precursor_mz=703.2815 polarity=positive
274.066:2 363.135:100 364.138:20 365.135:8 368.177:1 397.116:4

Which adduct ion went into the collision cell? [2M+Na]+
Top-ranked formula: C16H24N2O4S
Best-matching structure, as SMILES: CCS(=O)(=O)NCC(=O)N1CC(c2ccccc2)OCC1(C)C
MS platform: Bruker timsTOF Pro 2
CE: 40 eV
CCS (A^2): 262.5
